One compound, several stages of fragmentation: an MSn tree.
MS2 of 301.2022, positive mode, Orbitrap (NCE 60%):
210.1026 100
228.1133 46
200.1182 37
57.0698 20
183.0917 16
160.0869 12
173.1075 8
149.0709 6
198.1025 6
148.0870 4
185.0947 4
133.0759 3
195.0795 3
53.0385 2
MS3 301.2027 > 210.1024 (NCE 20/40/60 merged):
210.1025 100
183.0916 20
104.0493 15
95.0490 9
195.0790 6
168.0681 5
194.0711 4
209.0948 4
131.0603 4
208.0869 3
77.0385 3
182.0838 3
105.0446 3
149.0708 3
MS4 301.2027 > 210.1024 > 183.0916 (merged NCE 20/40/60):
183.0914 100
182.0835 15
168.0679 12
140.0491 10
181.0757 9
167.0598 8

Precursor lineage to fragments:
C17H25N4O+ -(C4H13NO)-> C13H12N3+ -(CHN)-> C12H11N2+
1. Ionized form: [M+H]+
2. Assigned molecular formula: C17H24N4O
3. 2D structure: CC(C)(C)NC(=O)C1CCN(c2nc(C)cc(C)c2C#N)C1
